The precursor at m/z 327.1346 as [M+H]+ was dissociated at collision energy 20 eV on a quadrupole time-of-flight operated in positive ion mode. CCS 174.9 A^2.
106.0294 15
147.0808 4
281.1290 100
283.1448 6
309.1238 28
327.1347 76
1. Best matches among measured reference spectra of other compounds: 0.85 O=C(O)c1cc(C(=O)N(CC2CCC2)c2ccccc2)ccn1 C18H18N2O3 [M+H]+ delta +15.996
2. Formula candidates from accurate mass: C18H18N2O4 (+2.0 ppm), C10H22N4O6S (+4.0 ppm), C11H15FN8O3 (+6.8 ppm), C13H16F2N6O2 (-9.1 ppm); 55 CHNOPSFCl formulas within 10 ppm
3. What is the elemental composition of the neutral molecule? C18H18N2O4
4. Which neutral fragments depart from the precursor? H2O (water) to 309.1238; CO2 (carbon dioxide) to 283.1448; CH2O2 (formic acid (or H2O + CO)) to 281.1290
5. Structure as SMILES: COc1ccc2c(c1)N(C(=O)c1ccnc(C(=O)O)c1)CCCC2
